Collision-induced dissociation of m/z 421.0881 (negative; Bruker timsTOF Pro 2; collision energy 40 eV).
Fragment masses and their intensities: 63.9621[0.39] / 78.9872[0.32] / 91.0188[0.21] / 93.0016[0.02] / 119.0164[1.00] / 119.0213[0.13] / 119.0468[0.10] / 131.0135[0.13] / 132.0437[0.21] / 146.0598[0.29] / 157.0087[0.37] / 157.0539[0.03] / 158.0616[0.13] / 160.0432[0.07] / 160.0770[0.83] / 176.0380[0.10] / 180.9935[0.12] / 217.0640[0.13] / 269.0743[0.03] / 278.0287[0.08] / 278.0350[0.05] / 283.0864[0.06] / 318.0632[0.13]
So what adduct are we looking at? [M+HCOO]-. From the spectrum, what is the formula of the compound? C15H18F2N2O5S. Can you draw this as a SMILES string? CNC(=O)CC1CS(=O)(=O)CCN1Cc1cccc2c1OC(F)(F)O2. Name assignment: 2-{4-[(2,2-difluoro-1,3-dioxaindan-4-yl)methyl]-1,1-dioxo-1lambda6-thiomorpholin-3-yl}-N-methylacetamide.
